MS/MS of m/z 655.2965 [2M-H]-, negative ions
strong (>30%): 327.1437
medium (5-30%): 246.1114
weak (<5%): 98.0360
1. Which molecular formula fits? C15H19F3N4O
2. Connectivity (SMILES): O=C(NCc1nnc[nH]1)C12CC3CC(C1)CC(C(F)(F)F)(C3)C2
3. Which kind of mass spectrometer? Bruker timsTOF Pro 2
4. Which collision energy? 60 eV
5. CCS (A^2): 239.7
